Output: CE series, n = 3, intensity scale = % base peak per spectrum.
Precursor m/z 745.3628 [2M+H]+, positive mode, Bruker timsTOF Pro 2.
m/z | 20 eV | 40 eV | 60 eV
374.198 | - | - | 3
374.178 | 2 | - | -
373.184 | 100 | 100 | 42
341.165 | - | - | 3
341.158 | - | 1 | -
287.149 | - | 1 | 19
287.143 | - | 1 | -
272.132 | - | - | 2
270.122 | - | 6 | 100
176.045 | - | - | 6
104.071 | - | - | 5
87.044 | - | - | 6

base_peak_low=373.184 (C17H24F3N4O2+); base_peak_high=270.122 (C13H15F3N3+)
Fragments	373.184 C17H24F3N4O2+; 270.122 C13H15F3N3+
Formula	C17H23F3N4O2
Smiles	COCCC(=O)NC1CCC2CN(c3nccc(C(F)(F)F)n3)CC2C1
